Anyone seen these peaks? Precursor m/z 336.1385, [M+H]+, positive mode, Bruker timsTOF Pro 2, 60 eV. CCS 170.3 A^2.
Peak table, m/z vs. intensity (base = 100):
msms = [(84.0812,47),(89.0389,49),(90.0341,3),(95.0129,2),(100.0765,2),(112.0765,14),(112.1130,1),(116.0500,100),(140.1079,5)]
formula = C16H21N3O3S
smiles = N#Cc1cccc(CS(=O)(=O)NCCCN2CCCCC2=O)c1
